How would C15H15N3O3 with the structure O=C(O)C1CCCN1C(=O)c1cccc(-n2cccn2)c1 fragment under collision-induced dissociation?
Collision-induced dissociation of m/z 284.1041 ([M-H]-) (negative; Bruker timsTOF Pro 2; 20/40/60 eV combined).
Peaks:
213.1035 100 C13H13N2O-
284.1043 44 C15H14N3O3-
143.0611 37 C9H7N2-
240.1141 23 C14H14N3O-
238.0986 15 C14H12N3O-
212.0827 14 C12H10N3O-
115.0422 8
211.0873 7 C13H11N2O-
144.0451 6 C9H6NO-
67.0293 5 C3H3N2-
116.0495 5 C8H6N-
210.0673 4 C12H8N3O-
